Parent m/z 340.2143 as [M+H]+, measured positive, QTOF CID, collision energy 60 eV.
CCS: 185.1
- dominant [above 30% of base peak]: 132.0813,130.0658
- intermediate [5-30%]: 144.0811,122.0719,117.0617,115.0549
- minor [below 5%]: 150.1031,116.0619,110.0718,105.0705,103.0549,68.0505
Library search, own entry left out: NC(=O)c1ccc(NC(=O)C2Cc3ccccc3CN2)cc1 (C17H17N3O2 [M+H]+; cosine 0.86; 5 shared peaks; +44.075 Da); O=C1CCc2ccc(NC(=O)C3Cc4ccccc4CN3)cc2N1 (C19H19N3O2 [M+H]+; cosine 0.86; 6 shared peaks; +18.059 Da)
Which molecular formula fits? C19H25N5O
Assign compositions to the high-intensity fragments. 132.0813 C9H10N+, 130.0658 C9H8N+, 122.0719 C6H8N3+
SMILES: CNC(=O)C1Cc2ccccc2CN1Cc1nnc(C2CCC2)n1C
